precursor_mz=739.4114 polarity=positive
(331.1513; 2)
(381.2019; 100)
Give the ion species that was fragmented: [2M+Na]+
Molecular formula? C18H26N6O2
Which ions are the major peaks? 381.2019 C18H26N6NaO2+
MS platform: Bruker timsTOF Pro 2
Energy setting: 20 eV
CCS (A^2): 255.5
